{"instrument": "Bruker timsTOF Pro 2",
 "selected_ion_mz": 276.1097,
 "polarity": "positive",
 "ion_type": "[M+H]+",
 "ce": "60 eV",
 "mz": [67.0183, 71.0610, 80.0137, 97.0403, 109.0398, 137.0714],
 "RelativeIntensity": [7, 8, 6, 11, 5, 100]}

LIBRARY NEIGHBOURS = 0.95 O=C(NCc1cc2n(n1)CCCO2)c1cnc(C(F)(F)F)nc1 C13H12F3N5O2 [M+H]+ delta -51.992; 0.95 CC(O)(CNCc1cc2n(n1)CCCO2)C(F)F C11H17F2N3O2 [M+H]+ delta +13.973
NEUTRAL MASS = 275.1018
FORMULA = C12H13N5O3
FRAGMENTS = 137.0714 C7H9N2O+, 97.0403 C4H5N2O+, 80.0137 C4H2NO+
SMILES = O=[N+]([O-])c1cccnc1NCc1cc2n(n1)CCCO2
